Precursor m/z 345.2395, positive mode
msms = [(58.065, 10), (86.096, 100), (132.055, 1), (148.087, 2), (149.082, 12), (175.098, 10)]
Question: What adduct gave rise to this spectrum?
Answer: [M+H]+
Question: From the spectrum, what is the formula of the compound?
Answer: C18H28N6O
Question: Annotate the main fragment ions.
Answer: 175.098 C9H11N4+; 149.082 C7H9N4+; 86.096 C5H12N+; 58.065 C3H8N+
Question: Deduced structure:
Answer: CCN(CC)CC(=O)NCC1CC(Nc2ncnc3cc(C)[nH]c23)C1
Question: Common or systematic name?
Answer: 2-(diethylamino)-N-{[3-({6-methyl-5H-pyrrolo[3,2-d]pyrimidin-4-yl}amino)cyclobutyl]methyl}acetamide
Question: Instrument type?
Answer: Orbitrap ID-X
Question: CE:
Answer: NCE 60
